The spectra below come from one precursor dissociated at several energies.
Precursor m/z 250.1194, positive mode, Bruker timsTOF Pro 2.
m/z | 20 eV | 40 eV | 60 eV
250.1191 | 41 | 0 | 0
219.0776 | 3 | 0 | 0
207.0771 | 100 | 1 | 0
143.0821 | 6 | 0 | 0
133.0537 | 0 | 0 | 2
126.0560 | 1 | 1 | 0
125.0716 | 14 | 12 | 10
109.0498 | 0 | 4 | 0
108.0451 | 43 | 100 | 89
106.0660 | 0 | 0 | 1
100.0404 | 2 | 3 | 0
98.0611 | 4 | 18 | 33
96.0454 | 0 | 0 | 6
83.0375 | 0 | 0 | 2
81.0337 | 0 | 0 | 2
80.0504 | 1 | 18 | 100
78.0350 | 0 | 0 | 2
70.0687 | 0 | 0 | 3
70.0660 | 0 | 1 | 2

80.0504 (C5H6N+) becomes the base peak at high energy, while 207.0771 (C10H11N2O3+) holds that role at low energy.
{"adduct": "[M+H]+", "fragments": "207.0771 C10H11N2O3+; 125.0716 C6H9N2O+; 108.0451 C6H6NO+; 98.0611 C5H8NO+; 80.0504 C5H6N+", "formula": "C12H15N3O3", "smiles": "CN1CC(C(=O)NCc2ncccc2O)CC1=O"}
